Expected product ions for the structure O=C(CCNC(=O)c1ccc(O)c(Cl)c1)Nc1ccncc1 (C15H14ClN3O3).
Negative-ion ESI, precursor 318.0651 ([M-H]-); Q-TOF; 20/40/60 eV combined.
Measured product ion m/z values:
<5%	134.0243
5-30%	182.0008 164.0832 151.9914 147.0557
>30%	318.0649 190.0626 170.0017 126.9956 93.0457
CCS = 179.3
